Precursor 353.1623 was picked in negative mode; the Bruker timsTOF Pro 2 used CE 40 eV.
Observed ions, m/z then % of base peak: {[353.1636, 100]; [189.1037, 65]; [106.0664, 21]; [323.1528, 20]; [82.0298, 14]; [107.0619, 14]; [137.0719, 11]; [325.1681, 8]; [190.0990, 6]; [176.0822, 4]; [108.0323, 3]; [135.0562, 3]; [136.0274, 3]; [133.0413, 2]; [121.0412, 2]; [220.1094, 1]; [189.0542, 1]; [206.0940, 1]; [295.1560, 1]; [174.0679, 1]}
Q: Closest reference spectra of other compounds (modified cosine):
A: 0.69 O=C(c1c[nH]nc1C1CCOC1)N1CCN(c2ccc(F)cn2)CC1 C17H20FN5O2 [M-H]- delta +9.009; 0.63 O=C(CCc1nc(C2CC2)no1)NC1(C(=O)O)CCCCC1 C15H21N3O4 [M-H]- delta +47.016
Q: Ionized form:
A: [M-H]-
Q: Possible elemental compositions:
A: C18H30Cl2F2 (+0.9 ppm), C19H22N4O3 (+1.1 ppm), C14H31ClN4S2 (+4.8 ppm), C14H20F2N8O (-9.1 ppm); 54 CHNOPSFCl formulas within 10 ppm
Q: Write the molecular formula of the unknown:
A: C19H22N4O3
Q: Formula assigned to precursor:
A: C19H21N4O3-
Q: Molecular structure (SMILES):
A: Cc1ccc(N2CCN(C(=O)c3c[nH]nc3C3CCOC3)CC2=O)cc1
Q: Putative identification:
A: 1-(4-methylphenyl)-4-[3-(oxolan-3-yl)-1H-pyrazole-4-carbonyl]piperazin-2-one
